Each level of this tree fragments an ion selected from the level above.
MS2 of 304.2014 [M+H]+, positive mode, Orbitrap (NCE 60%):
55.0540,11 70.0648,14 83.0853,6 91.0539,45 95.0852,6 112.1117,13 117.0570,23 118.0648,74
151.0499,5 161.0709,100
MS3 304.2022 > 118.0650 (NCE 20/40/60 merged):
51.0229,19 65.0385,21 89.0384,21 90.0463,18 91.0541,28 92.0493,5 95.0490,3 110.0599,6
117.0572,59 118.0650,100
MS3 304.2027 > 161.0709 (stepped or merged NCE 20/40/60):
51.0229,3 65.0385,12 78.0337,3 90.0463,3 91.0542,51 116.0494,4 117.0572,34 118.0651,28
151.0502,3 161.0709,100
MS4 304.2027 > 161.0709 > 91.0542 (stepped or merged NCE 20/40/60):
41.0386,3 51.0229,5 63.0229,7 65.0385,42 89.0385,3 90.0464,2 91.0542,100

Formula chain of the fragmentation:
C17H26N3O2+ -(C9H18N2O2)-> C8H8N+
C17H26N3O2+ -(C8H17NO)-> C9H9N2O+ -(C2H2N2O)-> C7H7+
Suggest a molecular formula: C17H25N3O2. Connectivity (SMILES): COC1CCN(C(=O)Nc2cccc(C3CC3)n2)CC1(C)C.
